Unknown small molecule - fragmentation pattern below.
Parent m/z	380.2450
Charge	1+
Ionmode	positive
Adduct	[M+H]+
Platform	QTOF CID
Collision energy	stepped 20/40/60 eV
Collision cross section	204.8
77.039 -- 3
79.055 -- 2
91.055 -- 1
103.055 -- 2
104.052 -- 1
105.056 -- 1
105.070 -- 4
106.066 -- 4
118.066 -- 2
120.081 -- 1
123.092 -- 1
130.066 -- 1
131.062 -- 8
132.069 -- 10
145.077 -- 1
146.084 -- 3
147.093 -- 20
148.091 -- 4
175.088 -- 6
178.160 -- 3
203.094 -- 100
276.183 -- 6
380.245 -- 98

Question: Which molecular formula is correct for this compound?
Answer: C22H29N5O
Question: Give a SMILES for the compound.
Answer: CCCCN(C(=O)c1cc(-c2c(C)nn(C)c2C)n[nH]1)C(C)c1ccccc1
Question: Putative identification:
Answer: N-butyl-1',3',5'-trimethyl-N-(1-phenylethyl)-1H,1'H-[3,4'-bipyrazole]-5-carboxamide
